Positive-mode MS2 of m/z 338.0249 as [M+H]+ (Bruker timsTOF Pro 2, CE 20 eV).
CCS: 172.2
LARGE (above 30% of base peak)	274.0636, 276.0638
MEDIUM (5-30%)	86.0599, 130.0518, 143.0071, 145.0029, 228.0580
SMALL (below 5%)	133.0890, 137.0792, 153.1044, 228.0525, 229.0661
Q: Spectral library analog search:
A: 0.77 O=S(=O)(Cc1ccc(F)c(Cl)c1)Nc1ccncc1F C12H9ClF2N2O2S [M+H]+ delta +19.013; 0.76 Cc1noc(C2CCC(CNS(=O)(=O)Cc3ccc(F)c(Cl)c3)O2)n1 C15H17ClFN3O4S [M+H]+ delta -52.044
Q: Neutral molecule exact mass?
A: 337.0187
Q: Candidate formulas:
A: C15H12ClNO4S (+0.2 ppm), C14H4FN7OS (-1.7 ppm), C12H13ClFNO5S (-3.2 ppm), C13H8F5NO2S (-5.8 ppm), C15H6F3NO5 (-6.5 ppm); 101 CHNOPSFCl formulas within 10 ppm
Q: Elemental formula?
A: C12H13ClFNO5S
Q: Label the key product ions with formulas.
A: 143.0071 C7H5ClF+, 130.0518 C5H8NO3+, 86.0599 C4H8NO+
Q: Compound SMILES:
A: Fc1cccc(Cl)c1CS(=O)(=O)N1CCOCC1C(=O)O
